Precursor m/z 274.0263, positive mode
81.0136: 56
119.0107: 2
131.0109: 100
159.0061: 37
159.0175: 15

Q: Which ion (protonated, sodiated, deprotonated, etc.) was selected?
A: [M+H]+
Q: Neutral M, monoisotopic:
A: 273.0184
Q: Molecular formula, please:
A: C10H6F3N3OS
Q: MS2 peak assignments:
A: 159.0061 C7H2F3O+, 131.0109 C6H2F3+
Q: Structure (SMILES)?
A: Cc1nsc(NC(=O)c2c(F)ccc(F)c2F)n1
Q: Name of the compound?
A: 2,3,6-trifluoro-N-(3-methyl-1,2,4-thiadiazol-5-yl)benzamide
Q: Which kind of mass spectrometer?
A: Bruker timsTOF Pro 2
Q: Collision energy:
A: 60 eV
Q: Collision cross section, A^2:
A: 149.9
